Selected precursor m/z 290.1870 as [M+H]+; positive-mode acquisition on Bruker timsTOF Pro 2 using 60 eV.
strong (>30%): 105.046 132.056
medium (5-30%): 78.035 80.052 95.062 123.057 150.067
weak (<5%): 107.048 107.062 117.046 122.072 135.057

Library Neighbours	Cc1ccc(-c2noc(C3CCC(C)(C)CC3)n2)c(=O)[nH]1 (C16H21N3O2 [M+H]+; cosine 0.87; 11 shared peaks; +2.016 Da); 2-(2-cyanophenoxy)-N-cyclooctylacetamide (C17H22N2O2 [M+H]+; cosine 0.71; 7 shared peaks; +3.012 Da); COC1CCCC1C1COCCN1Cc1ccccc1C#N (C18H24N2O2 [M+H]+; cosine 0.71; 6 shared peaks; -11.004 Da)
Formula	C16H23N3O2
Rdbe	7
Smiles	CCCC(CC(C)C)c1nc(-c2ccc(C)[nH]c2=O)no1
